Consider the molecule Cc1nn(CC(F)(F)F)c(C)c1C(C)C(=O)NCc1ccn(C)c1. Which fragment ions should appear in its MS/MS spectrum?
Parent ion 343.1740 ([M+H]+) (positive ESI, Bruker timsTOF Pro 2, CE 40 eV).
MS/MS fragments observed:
250.116	8
205.095	26
150.054	2
94.066	100
93.058	2
78.034	2
Ion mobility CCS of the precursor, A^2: 184.0
